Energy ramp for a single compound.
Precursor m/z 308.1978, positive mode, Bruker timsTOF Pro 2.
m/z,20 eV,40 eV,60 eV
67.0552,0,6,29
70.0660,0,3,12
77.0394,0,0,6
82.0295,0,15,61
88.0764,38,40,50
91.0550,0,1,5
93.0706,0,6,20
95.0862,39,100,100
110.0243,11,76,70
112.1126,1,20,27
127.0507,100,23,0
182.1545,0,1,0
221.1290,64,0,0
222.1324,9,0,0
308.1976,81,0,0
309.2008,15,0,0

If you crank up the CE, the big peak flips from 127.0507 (C5H7N2O2+) to 95.0862 (C7H11+).
Which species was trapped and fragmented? [M+H]+. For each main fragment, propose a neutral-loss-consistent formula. 221.1290 C12H17N2O2+; 127.0507 C5H7N2O2+; 112.1126 C7H14N+; 110.0243 C5H4NO2+; 95.0862 C7H11+; 93.0706 C7H9+; 88.0764 C4H10NO+; 82.0295 C4H4NO+. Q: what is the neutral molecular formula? C16H25N3O3. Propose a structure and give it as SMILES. CC(NC(=O)Cc1ccon1)C1(N2CCOCC2)CCCC1.
